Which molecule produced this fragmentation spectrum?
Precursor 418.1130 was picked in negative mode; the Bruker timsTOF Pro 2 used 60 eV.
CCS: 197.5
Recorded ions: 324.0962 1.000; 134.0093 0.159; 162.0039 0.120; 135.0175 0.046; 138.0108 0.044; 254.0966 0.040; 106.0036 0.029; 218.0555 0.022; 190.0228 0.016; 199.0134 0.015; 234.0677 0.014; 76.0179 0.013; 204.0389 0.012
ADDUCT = [M-H]-
FORMULA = C19H16F3N5O3
RDBE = 13
GROUPS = amide, benzene ring, morpholine, pyrazole, trifluoromethyl
SMILES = O=C(c1cnn(-c2ccc(=O)[nH]n2)c1C(F)(F)F)N1CCOC(c2ccccc2)C1
NAME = 6-[4-(2-phenylmorpholine-4-carbonyl)-5-(trifluoromethyl)-1H-pyrazol-1-yl]-2,3-dihydropyridazin-3-one
